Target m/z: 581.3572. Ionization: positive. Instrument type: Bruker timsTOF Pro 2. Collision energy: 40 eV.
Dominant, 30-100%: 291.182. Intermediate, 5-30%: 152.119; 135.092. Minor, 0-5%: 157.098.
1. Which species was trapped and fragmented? [2M+H]+
2. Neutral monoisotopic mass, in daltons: 290.1743
3. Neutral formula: C15H22N4O2
4. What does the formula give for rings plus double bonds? 7
5. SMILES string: CC1CC(=O)NC(C(=O)NCc2[nH]nc3c2CCCC3)C1
6. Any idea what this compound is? (2S,4S)-4-methyl-6-oxo-N-[(4,5,6,7-tetrahydro-2H-indazol-3-yl)methyl]piperidine-2-carboxamide
